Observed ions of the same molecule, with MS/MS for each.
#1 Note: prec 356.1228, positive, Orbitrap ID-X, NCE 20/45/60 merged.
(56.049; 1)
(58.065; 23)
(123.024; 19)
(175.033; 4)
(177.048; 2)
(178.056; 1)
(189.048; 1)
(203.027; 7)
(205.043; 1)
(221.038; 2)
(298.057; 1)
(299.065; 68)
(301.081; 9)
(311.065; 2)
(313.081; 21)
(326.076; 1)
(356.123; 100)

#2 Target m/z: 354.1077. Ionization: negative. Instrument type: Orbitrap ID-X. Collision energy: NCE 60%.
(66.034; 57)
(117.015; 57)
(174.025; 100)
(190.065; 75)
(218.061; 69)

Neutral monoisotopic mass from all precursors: 355.1155 from 356.1228 as [M+H]+; 355.1150 from 354.1077 as [M-H]-.
Q: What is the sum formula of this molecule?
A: C19H18FN3OS
Q: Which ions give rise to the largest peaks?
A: from the [M+H]+ precursor, 313.081 C17H14FN2OS+, 301.081 C16H14FN2OS+, 299.065 C16H12FN2OS+, 123.024 C7H4FO+, 58.065 C3H8N+
Q: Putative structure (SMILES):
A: CCN1CCc2nc3sc(C(=O)c4ccc(F)cc4)c(N)c3cc2C1
